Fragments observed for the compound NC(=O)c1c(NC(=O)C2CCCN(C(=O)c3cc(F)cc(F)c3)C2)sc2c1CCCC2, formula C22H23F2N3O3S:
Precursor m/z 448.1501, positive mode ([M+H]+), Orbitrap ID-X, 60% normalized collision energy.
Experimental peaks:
big peaks, 30-100%: 141.0147
mid-size peaks, 5-30%: 67.0541, 95.0490, 137.0420, 149.0419, 180.0479, 246.0947, 274.0898
small peaks, 0-5%: 84.0807, 204.0844, 206.0273, 218.0634, 218.1000, 224.0883, 232.0792, 234.0585, 256.0791, 260.0738
